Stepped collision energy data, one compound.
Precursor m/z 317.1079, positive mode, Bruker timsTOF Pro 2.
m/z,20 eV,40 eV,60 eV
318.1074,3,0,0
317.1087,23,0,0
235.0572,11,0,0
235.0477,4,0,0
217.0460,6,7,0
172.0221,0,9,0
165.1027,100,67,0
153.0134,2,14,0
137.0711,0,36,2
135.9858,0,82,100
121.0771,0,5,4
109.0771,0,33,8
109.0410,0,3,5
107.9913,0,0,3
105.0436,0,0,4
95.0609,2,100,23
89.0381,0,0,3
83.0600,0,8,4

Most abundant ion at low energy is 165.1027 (C9H13N2O+); at high energy it is 135.9858 (C6H2NOS+).
- Name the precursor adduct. [M+H]+
- Which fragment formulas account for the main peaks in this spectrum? 165.1027 C9H13N2O+; 153.0134 C6H5N2OS+; 137.0711 C7H9N2O+; 135.9858 C6H2NOS+; 109.0771 C6H9N2+; 95.0609 C5H7N2+
- Candidate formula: C15H16N4O2S
- Predicted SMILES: c1nn(C)cc1C1OCCCC1NC(=O)c1sccc1C#N
- Which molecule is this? 3-cyano-N-[(2R,3S)-2-(1-methyl-1H-pyrazol-4-yl)oxan-3-yl]thiophene-2-carboxamide
